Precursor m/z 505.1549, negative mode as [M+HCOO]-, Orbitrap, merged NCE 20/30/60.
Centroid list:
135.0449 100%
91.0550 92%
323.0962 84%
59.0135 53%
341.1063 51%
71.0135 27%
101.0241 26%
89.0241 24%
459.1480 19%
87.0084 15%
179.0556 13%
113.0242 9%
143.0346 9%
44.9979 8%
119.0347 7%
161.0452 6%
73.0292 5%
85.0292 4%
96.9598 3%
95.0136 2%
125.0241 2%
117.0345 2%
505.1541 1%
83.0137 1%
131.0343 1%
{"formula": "C20H28O12", "class": "Carbohydrates and carbohydrate conjugates", "smiles": "O=C(Cc1ccccc1)OCC1OC(OC2OC(CO)C(O)C(O)C2O)C(O)C(O)C1O"}
